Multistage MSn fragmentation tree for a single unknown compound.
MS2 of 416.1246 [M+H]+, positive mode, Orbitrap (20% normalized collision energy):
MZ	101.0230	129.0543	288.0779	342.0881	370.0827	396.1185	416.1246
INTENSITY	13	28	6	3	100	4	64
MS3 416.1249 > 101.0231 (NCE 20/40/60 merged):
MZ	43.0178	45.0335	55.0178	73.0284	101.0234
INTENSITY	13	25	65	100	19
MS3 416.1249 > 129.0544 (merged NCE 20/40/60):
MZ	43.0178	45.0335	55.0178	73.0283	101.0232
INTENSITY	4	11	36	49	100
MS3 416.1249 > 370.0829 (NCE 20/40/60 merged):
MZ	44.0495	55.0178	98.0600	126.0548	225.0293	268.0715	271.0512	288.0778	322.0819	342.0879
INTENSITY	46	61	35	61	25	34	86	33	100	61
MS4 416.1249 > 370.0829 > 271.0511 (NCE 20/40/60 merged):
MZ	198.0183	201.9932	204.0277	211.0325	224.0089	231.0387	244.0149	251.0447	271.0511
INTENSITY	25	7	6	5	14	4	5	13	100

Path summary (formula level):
C18H21F3N3O3S+ -(C2H6O)-> C16H15F3N3O2S+ -(C4H5NO2)-> C12H10F3N2S+
formula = C18H20F3N3O3S
smiles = CCOC(=O)CCC(=O)N1CCN(c2nc3c(C(F)(F)F)cccc3s2)CC1
